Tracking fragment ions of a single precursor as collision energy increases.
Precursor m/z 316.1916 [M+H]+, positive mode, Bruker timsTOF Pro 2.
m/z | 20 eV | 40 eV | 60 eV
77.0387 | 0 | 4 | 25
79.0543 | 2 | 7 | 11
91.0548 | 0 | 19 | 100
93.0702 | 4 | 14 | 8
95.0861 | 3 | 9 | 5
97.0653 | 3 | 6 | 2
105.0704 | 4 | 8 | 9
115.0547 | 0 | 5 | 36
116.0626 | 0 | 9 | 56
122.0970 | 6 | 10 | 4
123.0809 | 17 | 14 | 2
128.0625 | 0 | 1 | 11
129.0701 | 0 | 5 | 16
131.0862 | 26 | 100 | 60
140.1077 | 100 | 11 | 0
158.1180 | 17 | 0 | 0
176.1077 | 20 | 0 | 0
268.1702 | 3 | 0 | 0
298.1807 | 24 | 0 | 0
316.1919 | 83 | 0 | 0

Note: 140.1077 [C8H14NO+] is the top peak at low CE, replaced by 91.0548 [C7H7+] once the energy is high.
1. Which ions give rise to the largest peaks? 298.1807 C19H24NO2+; 176.1077 C11H14NO+; 158.1180 C8H16NO2+; 140.1077 C8H14NO+; 131.0862 C10H11+; 129.0701 C10H9+; 128.0625 C10H8+; 123.0809 C8H11O+
2. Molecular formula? C19H25NO3
3. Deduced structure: O=C(Cc1cccc(C2CC2)c1)NC1CC(O)C12CCOCC2
